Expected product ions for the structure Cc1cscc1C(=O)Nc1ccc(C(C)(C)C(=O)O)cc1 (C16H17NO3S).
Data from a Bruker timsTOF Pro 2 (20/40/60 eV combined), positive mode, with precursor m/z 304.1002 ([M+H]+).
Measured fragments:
97.0115 | 16
99.0269 | 9
108.0450 | 3
125.0065 | 100
206.0820 | 6
218.0640 | 10
258.0951 | 37
304.1008 | 84
